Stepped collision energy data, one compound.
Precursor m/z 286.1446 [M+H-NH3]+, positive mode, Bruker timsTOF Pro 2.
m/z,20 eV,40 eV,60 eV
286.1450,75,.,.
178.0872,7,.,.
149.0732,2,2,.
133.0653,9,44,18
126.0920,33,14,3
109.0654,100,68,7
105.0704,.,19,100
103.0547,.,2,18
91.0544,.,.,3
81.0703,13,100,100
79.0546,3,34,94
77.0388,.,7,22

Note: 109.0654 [C7H9O+] is the top peak at low CE, replaced by 105.0704 [C8H9+] once the energy is high.
- What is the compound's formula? C17H22N2O3
- Best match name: N-(2-carbamoylcyclohexyl)-3,4-dihydro-2H-1-benzopyran-4-carboxamide
- Compound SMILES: NC(=O)C1CCCCC1NC(=O)C1CCOc2ccccc21
